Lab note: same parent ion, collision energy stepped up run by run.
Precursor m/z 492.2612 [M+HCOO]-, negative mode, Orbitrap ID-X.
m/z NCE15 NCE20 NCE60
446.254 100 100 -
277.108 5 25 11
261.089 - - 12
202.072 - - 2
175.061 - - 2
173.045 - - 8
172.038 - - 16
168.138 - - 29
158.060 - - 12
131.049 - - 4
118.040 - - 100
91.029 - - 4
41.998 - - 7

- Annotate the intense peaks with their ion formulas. 446.254 C26H32N5O2-, 277.108 C16H13N4O-, 158.060 C8H6N4-
- Suggest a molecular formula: C26H33N5O2
- Please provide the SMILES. CC(C)C1CCC(C(=O)NC(Cc2ccccc2)C(=O)NCc2nnc3ccccn23)CC1
